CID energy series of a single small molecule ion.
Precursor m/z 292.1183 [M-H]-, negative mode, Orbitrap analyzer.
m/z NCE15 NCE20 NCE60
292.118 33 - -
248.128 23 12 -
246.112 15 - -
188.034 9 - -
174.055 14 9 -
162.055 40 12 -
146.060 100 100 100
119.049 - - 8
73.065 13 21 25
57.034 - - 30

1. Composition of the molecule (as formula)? C15H19NO5
2. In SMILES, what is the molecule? CC(C)(C)OC(=O)N1CCc2cc(O)ccc2C1C(=O)O
